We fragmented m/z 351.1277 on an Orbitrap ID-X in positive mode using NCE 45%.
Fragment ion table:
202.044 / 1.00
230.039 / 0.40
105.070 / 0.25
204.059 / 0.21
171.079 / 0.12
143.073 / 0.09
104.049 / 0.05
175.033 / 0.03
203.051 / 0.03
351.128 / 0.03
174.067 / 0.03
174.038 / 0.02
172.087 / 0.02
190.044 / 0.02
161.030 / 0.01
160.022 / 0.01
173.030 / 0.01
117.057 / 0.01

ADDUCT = [M+H]+
FORMULA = C19H18N4OS
SMILES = Cc1ccc(CNC(=O)CSc2ccc(-c3ccncc3)nn2)cc1
